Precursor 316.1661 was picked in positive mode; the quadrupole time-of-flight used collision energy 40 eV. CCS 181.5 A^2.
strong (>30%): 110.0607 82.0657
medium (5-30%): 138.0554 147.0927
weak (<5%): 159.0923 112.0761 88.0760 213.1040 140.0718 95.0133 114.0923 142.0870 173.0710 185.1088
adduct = [M+H]+
formula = C17H21N3O3
name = 4-[3-(4-ethylphenyl)-1,2,4-oxadiazol-5-yl]-1-(2-methoxyethyl)pyrrolidin-2-one
smiles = N1(CCOC)CC(c2nc(-c3ccc(CC)cc3)no2)CC1=O
